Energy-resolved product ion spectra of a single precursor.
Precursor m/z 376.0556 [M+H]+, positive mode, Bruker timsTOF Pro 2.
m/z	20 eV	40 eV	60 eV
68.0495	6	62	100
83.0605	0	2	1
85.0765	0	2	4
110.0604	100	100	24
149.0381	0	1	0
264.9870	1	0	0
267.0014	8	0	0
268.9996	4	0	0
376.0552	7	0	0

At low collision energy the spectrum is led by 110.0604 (C6H8NO+); at high energy, 68.0495 (C4H6N+) takes over.
Dominant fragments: 110.0604 C6H8NO+; 68.0495 C4H6N+
What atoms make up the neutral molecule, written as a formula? C14H18ClN3O3S2
Structure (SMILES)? Cc1noc(C)c1CN1CCN(S(=O)(=O)c2ccc(Cl)s2)CC1
Best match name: 1-[(5-chlorothiophen-2-yl)sulfonyl]-4-[(3,5-dimethyl-1,2-oxazol-4-yl)methyl]piperazine
